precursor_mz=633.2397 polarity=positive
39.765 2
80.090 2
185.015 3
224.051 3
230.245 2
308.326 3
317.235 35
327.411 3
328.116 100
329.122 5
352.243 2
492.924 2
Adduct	[2M+Na]+
Formula	C16H19NO5
Smiles	O=C(NC1CCOc2ccccc21)C1=CC(O)C(O)C(O)C1
Instrument	Bruker timsTOF Pro 2
Collision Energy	60 eV
Ccs	241.0
